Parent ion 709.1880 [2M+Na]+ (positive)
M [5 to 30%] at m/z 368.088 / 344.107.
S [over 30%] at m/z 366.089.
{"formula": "C17H17N3O3S", "precursor_ion": "C34H34N6NaO6S2+", "instrument": "Bruker timsTOF Pro 2", "collision_energy": "20 eV", "ccs": "261.7"}
